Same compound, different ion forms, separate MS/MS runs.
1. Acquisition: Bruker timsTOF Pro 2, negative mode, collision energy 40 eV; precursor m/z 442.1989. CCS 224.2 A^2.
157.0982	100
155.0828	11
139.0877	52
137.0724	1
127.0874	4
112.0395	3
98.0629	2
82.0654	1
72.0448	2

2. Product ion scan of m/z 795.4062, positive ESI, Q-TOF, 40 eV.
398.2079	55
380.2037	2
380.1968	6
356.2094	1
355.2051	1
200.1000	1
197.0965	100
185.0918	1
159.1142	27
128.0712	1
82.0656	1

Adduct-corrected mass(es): 397.2007 from 442.1989 as [M+HCOO]-, 397.1995 from 795.4062 as [2M+H]+.
Formula: C22H27N3O4
Fragments: from the [M+HCOO]- precursor, 157.0982 C7H13N2O2-, 155.0828 C7H11N2O2-, 139.0877 C7H11N2O-, 127.0874 C6H11N2O-
Smiles: CNC(=O)CC1CN(C(=O)NCc2ccc(-c3cccc(OC)c3)cc2)CC1O
